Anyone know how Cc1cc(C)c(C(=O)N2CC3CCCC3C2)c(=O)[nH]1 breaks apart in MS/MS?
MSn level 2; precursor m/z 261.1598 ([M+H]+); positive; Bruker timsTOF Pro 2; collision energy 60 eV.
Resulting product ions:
- 77.040 (182)
- 78.035 (64)
- 92.050 (23)
- 93.058 (286)
- 94.066 (999)
- 95.087 (26)
- 112.113 (146)
- 122.061 (32)
- 150.056 (582)
